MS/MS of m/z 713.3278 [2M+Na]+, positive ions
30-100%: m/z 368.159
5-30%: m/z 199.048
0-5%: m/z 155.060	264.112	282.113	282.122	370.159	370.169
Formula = C18H23N3O4
Groups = ester; carbamate; pyridine; piperidine; imidazole
Smiles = Cc1cccc2nc(C(=O)OC3CCN(C(=O)OC(C)C)CC3)cn12
Instrument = Bruker timsTOF Pro 2
Collision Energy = 40 eV
Ccs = 265.7
